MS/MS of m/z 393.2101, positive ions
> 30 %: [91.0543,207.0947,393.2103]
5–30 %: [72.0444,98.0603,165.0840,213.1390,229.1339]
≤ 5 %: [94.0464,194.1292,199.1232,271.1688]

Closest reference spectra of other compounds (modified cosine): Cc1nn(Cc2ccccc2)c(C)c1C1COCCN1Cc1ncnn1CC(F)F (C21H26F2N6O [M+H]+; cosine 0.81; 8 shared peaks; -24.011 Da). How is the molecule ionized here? [M+H]+. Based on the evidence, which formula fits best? C20H26F2N4O2. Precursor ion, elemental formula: C20H27F2N4O2+. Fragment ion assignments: 207.0947 C8H13F2N2O2+, 98.0603 C5H8NO+, 91.0543 C7H7+. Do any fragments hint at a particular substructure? 91.0543 = benzyl/tropylium. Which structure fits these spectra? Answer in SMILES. Cc1nn(Cc2ccccc2)c(C)c1C1COCCN1CC(=O)NCC(F)F. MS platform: Bruker timsTOF Pro 2. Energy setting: stepped 20/40/60 eV. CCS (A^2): 188.1.
